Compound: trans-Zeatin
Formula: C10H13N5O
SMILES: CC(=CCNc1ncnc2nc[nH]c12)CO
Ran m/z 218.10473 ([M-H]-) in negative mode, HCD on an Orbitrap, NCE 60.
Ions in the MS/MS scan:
186.07745:7 158.04640:7 146.04634:4 144.03108:6 134.04645:70 133.03868:100 132.03082:33 117.02009:8 107.03567:26 106.02792:11 92.02482:18
